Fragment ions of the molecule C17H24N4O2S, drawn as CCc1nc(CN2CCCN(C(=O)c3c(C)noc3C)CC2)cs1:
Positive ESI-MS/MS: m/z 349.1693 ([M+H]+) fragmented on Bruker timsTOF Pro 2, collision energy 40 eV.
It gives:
mz[70.9951] = 17
mz[82.0288] = 5 (C4H4NO+)
mz[124.0400] = 11 (C6H6NO2+)
mz[126.0378] = 100 (C6H8NS+)
mz[128.0337] = 6
mz[181.0981] = 4 (C9H13N2O2+)
